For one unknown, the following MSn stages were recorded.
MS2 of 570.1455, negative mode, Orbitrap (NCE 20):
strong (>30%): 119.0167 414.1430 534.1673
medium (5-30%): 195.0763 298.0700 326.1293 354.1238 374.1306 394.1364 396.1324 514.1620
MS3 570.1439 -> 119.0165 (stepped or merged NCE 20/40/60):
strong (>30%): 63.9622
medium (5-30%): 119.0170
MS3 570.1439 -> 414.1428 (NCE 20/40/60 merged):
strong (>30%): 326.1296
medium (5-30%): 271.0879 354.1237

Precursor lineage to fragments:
C23H29ClF4N3O5S- -(C19H22ClF4N3O3)-> C4H7O2S-
1. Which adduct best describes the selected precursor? [M+Cl]-
2. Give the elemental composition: C23H29F4N3O5S
3. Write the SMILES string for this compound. CCC(NC(=O)C(CS(=O)(=O)CC1CC1)NC(c1ccc(F)cc1)C(F)(F)F)C(=O)C(=O)NC1CC1
